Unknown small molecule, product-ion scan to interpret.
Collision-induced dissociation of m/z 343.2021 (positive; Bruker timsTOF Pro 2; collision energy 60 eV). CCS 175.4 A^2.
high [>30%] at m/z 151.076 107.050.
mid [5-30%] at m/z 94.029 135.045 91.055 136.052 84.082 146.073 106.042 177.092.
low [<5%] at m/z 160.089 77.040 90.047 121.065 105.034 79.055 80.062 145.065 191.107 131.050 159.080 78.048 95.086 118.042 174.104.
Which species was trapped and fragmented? [M+H]+. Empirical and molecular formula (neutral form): C20H26N2O3. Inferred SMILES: COc1ccc(CCC2CCCCN2C(=O)c2ccc[nH]2)cc1OC.
